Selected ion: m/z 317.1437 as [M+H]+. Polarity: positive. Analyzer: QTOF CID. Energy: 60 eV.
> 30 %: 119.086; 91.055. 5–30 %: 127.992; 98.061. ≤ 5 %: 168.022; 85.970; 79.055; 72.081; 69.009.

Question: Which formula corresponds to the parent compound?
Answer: C16H20N4OS
Question: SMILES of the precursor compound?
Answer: CC(C)(c1ccccc1)c1nnc(NC(=O)N2CCCC2)s1
Question: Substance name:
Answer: N-[5-(2-phenylpropan-2-yl)-1,3,4-thiadiazol-2-yl]pyrrolidine-1-carboxamide
